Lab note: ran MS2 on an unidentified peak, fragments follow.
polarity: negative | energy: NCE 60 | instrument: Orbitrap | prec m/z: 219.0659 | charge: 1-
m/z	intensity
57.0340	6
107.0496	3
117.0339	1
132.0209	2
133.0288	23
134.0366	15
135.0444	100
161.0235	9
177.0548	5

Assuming [M-H]-, subtracting the adduct gives 219.0659 + 1.0073 = 220.0732 Da for the neutral.
Candidates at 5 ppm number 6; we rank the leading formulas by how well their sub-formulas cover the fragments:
C12H12O4 -1.7 ppm, 100%
C6H13N4O3P +3.0 ppm, 100%
C10H14F2OS -0.8 ppm, 14%
Parsimony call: C12H12O4 (-1.7 ppm, RDBE 7) beats C6H13N4O3P, which covers the fragments equally but needs more heteroatom kinds.
Annotated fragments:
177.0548 C10H9O3-, loss of C2H2O
135.0444 C8H7O2-, loss of C4H4O2
134.0366 C8H6O2-, loss of C4H5O2
133.0288 C8H5O2-, loss of C4H6O2
57.0340 C3H5O-, loss of C9H6O3
NP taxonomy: Shikimates and Phenylpropanoids; Diarylheptanoids; Linear diarylheptanoids
Known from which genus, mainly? Phellinus
This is hispolon (C12H12O4): C(=CC(O)=CC(C)=O)c1ccc(O)c(O)c1
